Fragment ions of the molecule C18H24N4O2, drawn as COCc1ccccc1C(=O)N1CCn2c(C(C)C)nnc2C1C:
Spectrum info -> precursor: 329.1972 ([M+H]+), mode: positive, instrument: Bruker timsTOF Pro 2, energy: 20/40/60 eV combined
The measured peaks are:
91.055 0.30 "C7H7+", 115.055 0.04, 119.049 0.21 "C8H7O+", 122.072 0.06 "C6H8N3+", 123.079 0.04 "C8H11O+", 132.045 0.11 "C8H6NO+", 138.103 0.10 "C7H12N3+", 149.060 0.29 "C9H9O2+", 160.076 0.16 "C10H10NO+", 228.113 0.06,
297.171 0.20 "C17H21N4O+", 329.198 1.00 "C18H25N4O2+"
CCS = 175.0
